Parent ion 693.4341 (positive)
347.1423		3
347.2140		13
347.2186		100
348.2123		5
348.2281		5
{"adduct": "[2M+H]+", "formula": "C17H26N6O2", "rdbe": "8", "instrument": "Bruker timsTOF Pro 2", "collision_energy": "20 eV", "ccs": "270.1"}
